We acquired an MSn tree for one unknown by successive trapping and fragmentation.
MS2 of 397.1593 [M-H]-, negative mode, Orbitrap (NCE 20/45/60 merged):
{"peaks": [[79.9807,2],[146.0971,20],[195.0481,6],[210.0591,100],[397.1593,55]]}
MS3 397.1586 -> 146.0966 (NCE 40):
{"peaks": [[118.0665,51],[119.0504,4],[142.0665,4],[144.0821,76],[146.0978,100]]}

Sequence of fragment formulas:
C22H25N2O3S- -(C12H13NO3S)-> C10H12N-
FORMULA: C22H26N2O3S
SMILES: Cc1ccc(N2CC(CNS(=O)(=O)c3ccc4c(c3)CCCC4)CC2=O)cc1
